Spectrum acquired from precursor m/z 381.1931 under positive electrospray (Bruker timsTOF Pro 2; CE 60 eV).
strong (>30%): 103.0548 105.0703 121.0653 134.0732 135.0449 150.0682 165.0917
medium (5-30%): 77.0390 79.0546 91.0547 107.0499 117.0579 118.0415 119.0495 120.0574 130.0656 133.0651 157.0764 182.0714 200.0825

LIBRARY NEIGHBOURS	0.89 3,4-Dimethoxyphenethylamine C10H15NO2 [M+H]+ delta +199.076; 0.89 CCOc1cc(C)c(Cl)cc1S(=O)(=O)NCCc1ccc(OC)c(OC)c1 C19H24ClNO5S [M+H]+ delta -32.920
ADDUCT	[M+H]+
FORMULA	C21H24N4O3
PRECURSOR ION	C21H25N4O3+
FRAGMENTS	165.0917 C10H13O2+, 150.0682 C7H8N3O+, 135.0449 C8H7O2+, 121.0653 C8H9O+, 105.0703 C8H9+
SMILES	COc1ccc(CCNC(=O)Nc2nn(C)cc2-c2ccccc2)cc1OC
